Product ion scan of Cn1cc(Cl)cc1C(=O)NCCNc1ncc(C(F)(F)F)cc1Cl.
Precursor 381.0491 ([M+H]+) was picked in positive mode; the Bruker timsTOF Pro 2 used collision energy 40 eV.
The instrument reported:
strong [>30%]: 142.006
medium [5-30%]: 223.025 / 185.048 / 114.011
weak [<5%]: 266.031 / 87.000 / 78.035
CCS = 183.9
